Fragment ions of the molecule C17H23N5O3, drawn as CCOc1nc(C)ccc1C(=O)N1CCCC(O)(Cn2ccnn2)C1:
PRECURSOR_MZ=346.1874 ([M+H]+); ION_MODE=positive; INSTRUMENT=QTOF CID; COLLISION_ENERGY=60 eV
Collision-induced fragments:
m/z	80.050	92.050	96.081	108.045	120.045	136.040	138.056	164.071
Intensity	0.29	0.10	0.04	0.41	0.05	1.00	0.05	0.03
annotation	C5H6N+	C6H6N+	C6H10N+	C6H6NO+	C7H6NO+	C7H6NO2+	C7H8NO2+	C9H10NO2+
